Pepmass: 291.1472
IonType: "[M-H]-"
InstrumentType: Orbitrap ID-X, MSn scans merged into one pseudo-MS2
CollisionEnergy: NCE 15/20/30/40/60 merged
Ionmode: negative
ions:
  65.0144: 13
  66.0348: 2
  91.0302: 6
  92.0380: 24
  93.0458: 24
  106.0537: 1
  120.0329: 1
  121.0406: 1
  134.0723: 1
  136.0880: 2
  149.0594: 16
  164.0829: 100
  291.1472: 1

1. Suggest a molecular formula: C14H20N4O3
2. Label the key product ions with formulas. 164.0829 C8H10N3O-; 93.0458 C5H5N2-; 92.0380 C5H4N2-
3. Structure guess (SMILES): CN(C)C(=O)c1cc(NC(=O)NC2(C)CCOC2)ccn1
